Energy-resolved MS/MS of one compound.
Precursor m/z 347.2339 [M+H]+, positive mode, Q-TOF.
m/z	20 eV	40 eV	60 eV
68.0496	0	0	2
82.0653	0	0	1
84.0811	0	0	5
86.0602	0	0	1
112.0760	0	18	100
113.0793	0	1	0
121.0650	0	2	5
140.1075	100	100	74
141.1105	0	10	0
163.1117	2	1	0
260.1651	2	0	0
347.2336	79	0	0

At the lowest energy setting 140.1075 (C8H14NO+) is the base peak; at the highest, 112.0760 (C6H10NO+) is.
Q: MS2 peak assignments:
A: 140.1075 C8H14NO+, 112.0760 C6H10NO+
Q: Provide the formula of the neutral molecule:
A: C20H30N2O3
Q: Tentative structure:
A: C1CN(C2(C(=O)NCC(C)(C)c3ccc(OC)cc3)CCC2)CCO1
